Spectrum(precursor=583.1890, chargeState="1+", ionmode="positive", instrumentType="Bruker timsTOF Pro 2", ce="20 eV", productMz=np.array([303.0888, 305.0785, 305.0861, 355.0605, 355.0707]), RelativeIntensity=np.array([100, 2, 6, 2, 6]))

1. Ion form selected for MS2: [2M+Na]+
2. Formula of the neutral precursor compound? C12H16N4O2S
3. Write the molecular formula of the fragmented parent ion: C24H32N8NaO4S2+
4. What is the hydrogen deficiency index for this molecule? 7
